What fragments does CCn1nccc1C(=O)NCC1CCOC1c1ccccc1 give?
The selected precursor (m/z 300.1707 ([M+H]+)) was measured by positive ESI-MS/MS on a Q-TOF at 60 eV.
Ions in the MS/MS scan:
{"msms": [[91.054, 5, "C7H7+"], [95.024, 100, "C4H3N2O+"], [115.054, 2, "C9H7+"], [128.062, 10, "C10H8+"]]}
Ion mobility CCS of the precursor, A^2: 172.7
